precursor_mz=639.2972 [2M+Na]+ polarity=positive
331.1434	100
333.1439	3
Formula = C16H21FN2O3
Fragments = 331.1434 C16H21FN2NaO3+
Rdbe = 7
Instrument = Bruker timsTOF Pro 2
Collision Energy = 40 eV
Ccs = 273.4
